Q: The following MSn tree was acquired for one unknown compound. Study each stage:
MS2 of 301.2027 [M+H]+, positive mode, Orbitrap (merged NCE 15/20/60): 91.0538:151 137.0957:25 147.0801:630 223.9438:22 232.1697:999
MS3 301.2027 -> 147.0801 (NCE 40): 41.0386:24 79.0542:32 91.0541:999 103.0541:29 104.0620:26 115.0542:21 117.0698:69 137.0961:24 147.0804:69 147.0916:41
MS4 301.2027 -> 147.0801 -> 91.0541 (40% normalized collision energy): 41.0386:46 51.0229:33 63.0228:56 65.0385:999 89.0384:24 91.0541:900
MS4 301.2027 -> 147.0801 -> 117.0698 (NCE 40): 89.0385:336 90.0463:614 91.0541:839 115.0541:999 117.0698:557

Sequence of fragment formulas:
C17H25N4O+ -(C7H14N4)-> C10H11O+ -(C3H4O)-> C7H7+
C17H25N4O+ -(C7H14N4)-> C10H11O+ -(CH2O)-> C9H9+
{"formula": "C17H24N4O", "smiles": "CCCc1ccc(C(=O)NC(Cn2ccnn2)C(C)C)cc1"}
